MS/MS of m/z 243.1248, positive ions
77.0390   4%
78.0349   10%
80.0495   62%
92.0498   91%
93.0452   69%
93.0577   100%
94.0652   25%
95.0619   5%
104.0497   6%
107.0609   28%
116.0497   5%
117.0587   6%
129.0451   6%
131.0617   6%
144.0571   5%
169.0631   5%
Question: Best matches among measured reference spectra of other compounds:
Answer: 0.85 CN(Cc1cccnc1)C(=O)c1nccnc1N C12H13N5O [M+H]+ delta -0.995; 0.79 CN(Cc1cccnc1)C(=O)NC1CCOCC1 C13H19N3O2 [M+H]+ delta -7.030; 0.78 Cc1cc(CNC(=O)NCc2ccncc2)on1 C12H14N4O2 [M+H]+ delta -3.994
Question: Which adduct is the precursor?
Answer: [M+H]+
Question: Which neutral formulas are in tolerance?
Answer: C10H15FN4O2 (-1.6 ppm), C13H14N4O (+3.1 ppm), C9H19FO6 (+4.0 ppm), C7H16F2N4O3 (-6.3 ppm), C8H14F4N4 (+8.5 ppm); 13 CHNOPSFCl formulas within 10 ppm
Question: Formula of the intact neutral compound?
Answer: C13H14N4O
Question: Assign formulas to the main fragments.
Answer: 107.0609 C6H7N2+, 104.0497 C7H6N+, 94.0652 C6H8N+, 93.0577 C6H7N+, 93.0452 C5H5N2+, 92.0498 C6H6N+, 80.0495 C5H6N+, 78.0349 C5H4N+
Question: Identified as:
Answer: N,5-dimethyl-N-[(pyridin-3-yl)methyl]pyrazine-2-carboxamide
Question: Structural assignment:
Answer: Cc1cnc(C(=O)N(C)Cc2cccnc2)cn1
Question: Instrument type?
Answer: Bruker timsTOF Pro 2
Question: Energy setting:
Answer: 60 eV
Question: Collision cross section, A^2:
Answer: 161.1
